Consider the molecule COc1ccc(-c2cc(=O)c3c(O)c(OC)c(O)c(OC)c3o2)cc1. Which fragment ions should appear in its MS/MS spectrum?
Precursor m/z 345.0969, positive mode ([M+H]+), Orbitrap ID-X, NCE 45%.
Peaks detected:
133.0643 (8%) 135.0438 (5%) 201.0027 (5%) 228.0781 (9%) 284.0683 (5%)(C16H12O5+) 287.0552 (6%)(C15H11O6+) 312.0633 (24%)(C17H12O6+) 315.0503 (100%)(C16H11O7+)
